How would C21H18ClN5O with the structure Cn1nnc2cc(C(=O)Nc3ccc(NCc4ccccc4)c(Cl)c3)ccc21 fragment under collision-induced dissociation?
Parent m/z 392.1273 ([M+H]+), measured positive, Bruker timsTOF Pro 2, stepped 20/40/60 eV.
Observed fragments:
5 to 30%:
104.050 [C7H6N+] 132.045 160.051 [C8H6N3O+] 301.072 [C14H12ClN5O+] 392.128 [C21H19ClN5O+]
over 30%:
91.055 [C7H7+]
CCS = 199.2
